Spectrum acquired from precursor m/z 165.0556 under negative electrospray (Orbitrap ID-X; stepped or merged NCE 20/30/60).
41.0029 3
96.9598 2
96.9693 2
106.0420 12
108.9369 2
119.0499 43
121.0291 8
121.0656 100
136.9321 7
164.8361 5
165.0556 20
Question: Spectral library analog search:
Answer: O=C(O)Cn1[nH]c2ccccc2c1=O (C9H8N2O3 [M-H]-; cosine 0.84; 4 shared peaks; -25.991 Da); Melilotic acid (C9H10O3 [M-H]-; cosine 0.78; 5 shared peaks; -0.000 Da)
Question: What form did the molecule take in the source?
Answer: [M-H]-
Question: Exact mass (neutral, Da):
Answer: 166.0630
Question: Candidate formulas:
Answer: C7H12F2S (+0.6 ppm), C9H10O3 (-0.7 ppm), C4H11ClN4O (+4.4 ppm)
Question: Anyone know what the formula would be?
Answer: C9H10O3
Question: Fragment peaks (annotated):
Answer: 121.0656 C8H9O-; 119.0499 C8H7O-; 106.0420 C7H6O-
Question: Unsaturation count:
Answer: 5
Question: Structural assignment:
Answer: O=C(O)CCc1cccc(O)c1
